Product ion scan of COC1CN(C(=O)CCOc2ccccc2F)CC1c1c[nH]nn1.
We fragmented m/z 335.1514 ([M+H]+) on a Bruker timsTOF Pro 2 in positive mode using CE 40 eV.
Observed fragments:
{(223.1194,0.07) = C10H15N4O2+ | (169.1089,0.51) = C7H13N4O+ | (167.0510,0.14) = C9H8FO2+ | (137.0827,0.76) = C6H9N4+ | (125.0402,1.00) = C7H6FO+ | (124.0759,0.20) = C7H10NO+ | (118.0656,0.05) = C8H8N+ | (112.0763,0.19) = C6H10NO+ | (109.0761,0.32) | (109.0517,0.10) | (108.0686,0.05) = C6H8N2+ | (100.0398,0.09) = C4H6NO2+ | (97.0459,0.34) = C6H6F+ | (95.0293,0.09) = C6H4F+ | (92.0497,0.59) = C6H6N+ | (82.0652,0.29) = C5H8N+ | (80.0495,0.73) = C5H6N+ | (77.0386,0.09) = C6H5+ | (68.0494,0.05) = C4H6N+ | (65.0388,0.06) = C5H5+}
Collision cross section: 177.1
